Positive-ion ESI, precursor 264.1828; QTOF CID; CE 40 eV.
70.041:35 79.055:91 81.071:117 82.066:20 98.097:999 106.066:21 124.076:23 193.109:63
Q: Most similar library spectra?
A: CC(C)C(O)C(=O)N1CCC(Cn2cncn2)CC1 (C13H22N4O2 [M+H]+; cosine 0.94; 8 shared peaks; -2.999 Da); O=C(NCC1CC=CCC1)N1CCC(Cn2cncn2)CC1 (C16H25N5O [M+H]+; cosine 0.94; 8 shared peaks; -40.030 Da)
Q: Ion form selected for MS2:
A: [M+H]+
Q: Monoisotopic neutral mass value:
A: 263.1746
Q: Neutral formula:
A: C13H21N5O
Q: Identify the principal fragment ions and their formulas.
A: 193.109 C9H13N4O+, 98.097 C6H12N+, 81.071 C6H9+, 79.055 C6H7+, 70.041 C2H4N3+
Q: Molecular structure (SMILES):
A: C=CC(C)NC(=O)N1CCC(Cn2cncn2)CC1
